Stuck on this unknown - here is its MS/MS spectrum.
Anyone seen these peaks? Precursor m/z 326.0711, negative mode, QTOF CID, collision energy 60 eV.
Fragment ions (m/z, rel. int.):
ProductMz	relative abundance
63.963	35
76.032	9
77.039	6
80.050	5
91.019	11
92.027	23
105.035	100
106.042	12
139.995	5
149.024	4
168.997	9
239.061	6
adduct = [M-H]-
formula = C14H17NO6S
smiles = COc1cc(C(=O)O)ccc1S(=O)(=O)N(C1CC1)C1COC1
name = 4-[cyclopropyl(oxetan-3-yl)sulfamoyl]-3-methoxybenzoic acid
